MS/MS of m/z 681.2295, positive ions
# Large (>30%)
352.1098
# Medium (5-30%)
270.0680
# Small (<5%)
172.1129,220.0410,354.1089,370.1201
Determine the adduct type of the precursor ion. [2M+Na]+. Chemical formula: C17H19N3O2S. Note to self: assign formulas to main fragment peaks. 270.0680 C12H13N3NaOS+. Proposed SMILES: Cc1ccc(-c2noc(C3CSCN3C(=O)C3CCC3)n2)cc1. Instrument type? Bruker timsTOF Pro 2. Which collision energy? 40 eV. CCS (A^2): 247.8.
